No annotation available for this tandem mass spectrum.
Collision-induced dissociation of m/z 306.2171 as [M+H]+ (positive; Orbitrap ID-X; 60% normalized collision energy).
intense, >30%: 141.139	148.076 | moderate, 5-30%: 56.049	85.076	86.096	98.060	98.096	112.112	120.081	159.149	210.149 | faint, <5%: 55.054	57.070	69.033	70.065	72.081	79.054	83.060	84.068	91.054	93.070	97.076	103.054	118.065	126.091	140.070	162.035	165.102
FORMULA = C17H27N3O2
SMILES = CC(C)(O)CN1CCN(C(=O)c2cc3c([nH]2)CCCC3)CC1
